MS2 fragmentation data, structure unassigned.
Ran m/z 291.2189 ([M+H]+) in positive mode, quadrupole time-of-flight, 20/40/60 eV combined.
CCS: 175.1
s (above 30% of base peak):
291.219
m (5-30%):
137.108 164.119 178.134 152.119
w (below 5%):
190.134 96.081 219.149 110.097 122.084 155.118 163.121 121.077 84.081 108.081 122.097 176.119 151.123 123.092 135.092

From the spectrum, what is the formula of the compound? C16H26N4O
Inferred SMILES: CCc1cc(N2CC3CCCN3CC2CO)nc(CC)n1
